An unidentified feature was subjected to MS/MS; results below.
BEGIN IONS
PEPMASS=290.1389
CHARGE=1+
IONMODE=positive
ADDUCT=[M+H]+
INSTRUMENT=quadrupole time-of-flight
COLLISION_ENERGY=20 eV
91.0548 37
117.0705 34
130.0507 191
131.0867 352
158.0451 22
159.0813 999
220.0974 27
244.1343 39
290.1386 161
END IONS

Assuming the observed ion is [M+H]+, M is 290.1389 - 1.0073 = 289.1316 Da.
Searched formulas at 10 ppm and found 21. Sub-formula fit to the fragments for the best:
C16H19NO4 +0.7 ppm, 100%
C10H20N5O3P +4.3 ppm, 100%
C9H16FN7O3 +6.1 ppm, 100%
Equal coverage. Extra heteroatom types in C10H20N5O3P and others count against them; C16H19NO4 stands (+0.7 ppm, RDBE 8).
Fragment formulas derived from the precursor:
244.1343 C15H18NO2+, loss of formic acid (or H2O + CO) (CH2O2)
159.0813 C11H11O+, loss of C5H9NO3
131.0867 C10H11+, loss of C6H9NO4
130.0507 C5H8NO3+, loss of C11H12O
117.0705 C9H9+, loss of C7H11NO4
91.0548 C7H7+, loss of C9H13NO4; benzyl/tropylium
Substructures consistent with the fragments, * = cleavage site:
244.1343 *C1CN(C(=O)C2(Cc3ccccc3)CC2)CCO1
159.0813 *C(=O)C1(Cc2ccccc2)CC1
131.0867 *C1(Cc2ccccc2)CC1
130.0507 *N1CCOC(C(=O)O)C1
Structure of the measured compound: 4-(1-benzylcyclopropanecarbonyl)morpholine-2-carboxylic acid, C16H19NO4, O=C(O)C1CN(C(=O)C2(Cc3ccccc3)CC2)CCO1.
